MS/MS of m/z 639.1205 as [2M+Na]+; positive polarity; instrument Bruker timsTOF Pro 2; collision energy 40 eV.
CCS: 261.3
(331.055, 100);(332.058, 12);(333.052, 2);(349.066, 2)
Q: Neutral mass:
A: 308.0653
Q: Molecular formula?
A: C14H16N2O2S2
Q: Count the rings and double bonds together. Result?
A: 8
